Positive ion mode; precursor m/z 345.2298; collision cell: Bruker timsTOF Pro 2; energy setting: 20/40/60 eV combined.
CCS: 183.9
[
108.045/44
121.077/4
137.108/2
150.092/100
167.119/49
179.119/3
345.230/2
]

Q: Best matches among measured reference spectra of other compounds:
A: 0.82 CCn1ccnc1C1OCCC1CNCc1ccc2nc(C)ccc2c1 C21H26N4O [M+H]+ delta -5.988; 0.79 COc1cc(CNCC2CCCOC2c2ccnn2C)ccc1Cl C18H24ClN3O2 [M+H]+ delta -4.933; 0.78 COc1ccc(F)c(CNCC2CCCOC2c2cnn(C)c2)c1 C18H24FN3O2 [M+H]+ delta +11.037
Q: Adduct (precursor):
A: [M+H]+
Q: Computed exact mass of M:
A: 344.2212
Q: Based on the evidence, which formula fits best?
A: C19H28N4O2
Q: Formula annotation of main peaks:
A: 167.119 C9H15N2O+; 150.092 C9H12NO+; 121.077 C7H9N2+; 108.045 C6H6NO+
Q: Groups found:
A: amide; pyrazole
Q: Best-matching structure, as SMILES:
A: C1(c2ccnn2CC)OCCC1CNC(=O)c1ccn(C(C)C)c1C
